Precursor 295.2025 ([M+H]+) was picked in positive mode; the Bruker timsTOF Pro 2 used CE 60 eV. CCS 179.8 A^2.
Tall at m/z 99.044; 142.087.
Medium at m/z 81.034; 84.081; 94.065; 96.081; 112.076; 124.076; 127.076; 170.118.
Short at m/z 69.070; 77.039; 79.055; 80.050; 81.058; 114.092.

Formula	C16H26N2O3
Smiles	CC(C)(C)c1cnc(CN2CCC(C(=O)OCC)CC2)o1
